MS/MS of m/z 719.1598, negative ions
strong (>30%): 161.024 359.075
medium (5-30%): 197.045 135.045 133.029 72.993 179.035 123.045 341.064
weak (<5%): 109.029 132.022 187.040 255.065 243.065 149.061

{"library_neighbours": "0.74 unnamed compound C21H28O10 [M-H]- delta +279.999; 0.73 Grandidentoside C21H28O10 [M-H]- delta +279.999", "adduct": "[M-H]-", "formula": "C36H32O16", "class": "Lignans, neolignans and related compounds / Cyclobutane lignans", "groups": "carboxylic acid, ester, phenol, benzene ring", "name": "Sagerinic acid", "smiles": "O=C(O)C(Cc1ccc(O)c(O)c1)OC(=O)C1C(C(=O)OC(Cc2ccc(O)c(O)c2)C(=O)O)C(c2ccc(O)c(O)c2)C1c1ccc(O)c(O)c1", "main_genus": "Salvia", "instrument": "Orbitrap ID-X", "collision_energy": "NCE 20/30/60 merged"}
